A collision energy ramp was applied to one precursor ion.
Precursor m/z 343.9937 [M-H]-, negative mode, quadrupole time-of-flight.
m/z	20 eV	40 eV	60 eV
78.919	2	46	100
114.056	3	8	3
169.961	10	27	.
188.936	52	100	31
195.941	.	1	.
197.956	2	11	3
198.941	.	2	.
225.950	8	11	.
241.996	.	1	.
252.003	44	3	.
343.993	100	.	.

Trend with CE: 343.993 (C13H12BrFNO4-) dominant early, 78.919 (Br-) dominant late.
{"fragments": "252.003 C11H11BrNO-, 225.950 C8H5BrNO2-, 197.956 C7H5BrNO-, 188.936 C6H3BrFO-, 78.919 Br-", "formula": "C13H13BrFNO4", "smiles": "C1CN(C(=O)COc2ccc(Br)cc2F)CC1C(=O)O"}
